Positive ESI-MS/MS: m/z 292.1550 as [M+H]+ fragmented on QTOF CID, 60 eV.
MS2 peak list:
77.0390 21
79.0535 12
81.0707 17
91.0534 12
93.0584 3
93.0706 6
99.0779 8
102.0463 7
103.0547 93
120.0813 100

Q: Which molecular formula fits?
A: C16H21NO4
Q: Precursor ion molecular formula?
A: C16H22NO4+
Q: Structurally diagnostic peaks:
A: 120.0813 = phenylalanine immonium, 91.0534 = benzyl/tropylium, 77.0390 = phenyl
Q: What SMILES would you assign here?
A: O=C(O)C(Cc1ccccc1)NC(=O)C1OC(C)CC1C
